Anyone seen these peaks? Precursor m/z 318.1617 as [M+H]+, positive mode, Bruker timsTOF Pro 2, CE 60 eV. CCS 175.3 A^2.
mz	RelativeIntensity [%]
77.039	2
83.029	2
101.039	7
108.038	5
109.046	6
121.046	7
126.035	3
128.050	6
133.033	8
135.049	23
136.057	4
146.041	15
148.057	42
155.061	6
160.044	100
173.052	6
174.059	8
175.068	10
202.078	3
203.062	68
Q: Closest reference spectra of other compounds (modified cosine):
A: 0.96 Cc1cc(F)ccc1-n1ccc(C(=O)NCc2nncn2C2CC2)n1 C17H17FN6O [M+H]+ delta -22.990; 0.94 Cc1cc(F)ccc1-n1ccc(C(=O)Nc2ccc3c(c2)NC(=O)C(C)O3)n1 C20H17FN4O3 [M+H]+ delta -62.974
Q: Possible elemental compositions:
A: C17H20FN3O2 (+1.5 ppm), C9H25ClFN7S (-6.5 ppm), C12H23N5O3S (+7.1 ppm), C13H26ClF2NO3 (-7.9 ppm), C12H18F3N7 (-9.9 ppm); 30 CHNOPSFCl formulas within 10 ppm
Q: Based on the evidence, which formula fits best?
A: C17H20FN3O2
Q: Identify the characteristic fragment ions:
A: 109.046 = fluorobenzyl
Q: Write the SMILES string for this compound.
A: CCC1(NC(=O)c2ccn(-c3ccc(F)cc3C)n2)CCOC1
